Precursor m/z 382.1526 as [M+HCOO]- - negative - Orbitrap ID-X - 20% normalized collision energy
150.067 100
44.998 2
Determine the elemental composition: C18H19N5O2. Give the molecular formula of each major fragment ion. 150.067 C7H8N3O-. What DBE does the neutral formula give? 12. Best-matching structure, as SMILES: CC(Cc1nc(-c2ccccc2)no1)NC(=O)c1n[nH]c2c1CCC2.
